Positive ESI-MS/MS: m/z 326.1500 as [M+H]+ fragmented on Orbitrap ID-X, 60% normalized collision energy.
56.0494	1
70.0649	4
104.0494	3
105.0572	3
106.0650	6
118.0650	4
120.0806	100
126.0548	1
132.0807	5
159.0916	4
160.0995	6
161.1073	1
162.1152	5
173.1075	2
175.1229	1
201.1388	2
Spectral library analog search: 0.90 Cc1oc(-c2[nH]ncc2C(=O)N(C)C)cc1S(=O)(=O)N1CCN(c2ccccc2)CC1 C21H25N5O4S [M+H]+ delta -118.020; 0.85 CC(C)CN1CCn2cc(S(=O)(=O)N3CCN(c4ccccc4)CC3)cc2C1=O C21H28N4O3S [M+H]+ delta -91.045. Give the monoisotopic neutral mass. 325.1426. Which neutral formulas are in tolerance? C18H19N3O3 (+0.3 ppm), C13H22F3N3OS (-2.6 ppm), C12H20N7O2P (+3.4 ppm), C13H19F4N3O2 (+4.3 ppm), C13H28ClN3S2 (+4.3 ppm); 20 CHNOPSFCl formulas within 5 ppm. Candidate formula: C18H19N3O3. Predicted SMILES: N#CCOc1coc(CN2CCN(c3ccccc3)CC2)cc1=O.
